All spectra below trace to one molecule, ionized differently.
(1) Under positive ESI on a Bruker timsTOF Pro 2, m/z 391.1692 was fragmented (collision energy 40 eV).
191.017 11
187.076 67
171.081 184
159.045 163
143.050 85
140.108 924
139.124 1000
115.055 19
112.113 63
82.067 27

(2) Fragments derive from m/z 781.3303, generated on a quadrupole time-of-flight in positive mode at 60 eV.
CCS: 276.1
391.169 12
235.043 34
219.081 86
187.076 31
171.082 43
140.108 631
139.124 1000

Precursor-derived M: 390.1619 from 391.1692 as [M+H]+; 390.1615 from 781.3303 as [2M+H]+.
Formula: C20H26N2O4S
Fragments: from the [2M+H]+ precursor, 235.043 C12H11O3S+, 171.082 C12H11O+, 140.108 C8H14NO+, 139.124 C8H15N2+
Smiles: CCOc1ccc(S(=O)(=O)NCC(C)N2CCCCC2=O)c2ccccc12
Name: 4-ethoxy-N-[2-(2-oxopiperidin-1-yl)propyl]naphthalene-1-sulfonamide
